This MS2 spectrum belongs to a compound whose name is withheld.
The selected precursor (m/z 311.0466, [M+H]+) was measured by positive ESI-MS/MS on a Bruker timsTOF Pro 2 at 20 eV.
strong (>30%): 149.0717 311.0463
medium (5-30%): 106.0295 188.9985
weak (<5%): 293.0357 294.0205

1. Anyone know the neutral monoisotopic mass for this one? 310.0388
2. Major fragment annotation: 293.0357 C13H11Cl2N4+; 188.9985 C7H7Cl2N2+; 149.0717 C8H9N2O+; 106.0295 C6H4NO+
3. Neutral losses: H2O (water) to 293.0357
4. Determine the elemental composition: C13H12Cl2N4O
5. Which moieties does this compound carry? amide, pyridine, aryl chloride
6. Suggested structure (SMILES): O=C(NCCNc1ncc(Cl)cc1Cl)c1cccnc1
